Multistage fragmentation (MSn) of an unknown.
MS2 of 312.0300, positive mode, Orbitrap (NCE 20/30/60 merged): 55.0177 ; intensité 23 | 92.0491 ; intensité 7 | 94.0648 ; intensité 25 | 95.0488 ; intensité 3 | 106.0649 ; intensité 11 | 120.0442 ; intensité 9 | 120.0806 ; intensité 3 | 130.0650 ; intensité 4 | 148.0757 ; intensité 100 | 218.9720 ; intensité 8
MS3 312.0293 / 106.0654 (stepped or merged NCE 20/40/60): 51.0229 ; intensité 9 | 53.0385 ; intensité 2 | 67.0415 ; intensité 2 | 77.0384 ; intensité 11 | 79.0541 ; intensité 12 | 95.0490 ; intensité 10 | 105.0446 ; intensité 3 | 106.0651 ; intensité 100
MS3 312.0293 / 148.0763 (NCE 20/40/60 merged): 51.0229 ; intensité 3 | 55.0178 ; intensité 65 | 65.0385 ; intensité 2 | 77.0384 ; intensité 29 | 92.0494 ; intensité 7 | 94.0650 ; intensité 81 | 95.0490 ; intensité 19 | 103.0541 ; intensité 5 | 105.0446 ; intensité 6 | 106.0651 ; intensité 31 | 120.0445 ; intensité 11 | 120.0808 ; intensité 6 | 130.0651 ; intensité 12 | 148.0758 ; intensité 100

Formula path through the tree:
C12H14N3OS3+, minus C5H6N2OS3 gives C7H8N+
C12H14N3OS3+, minus C3H4N2S3 gives C9H10NO+
- Which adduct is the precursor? [M+H]+
- Top-ranked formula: C12H13N3OS3
- Molecular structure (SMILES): CSc1nsc(SCCC(=O)Nc2ccccc2)n1
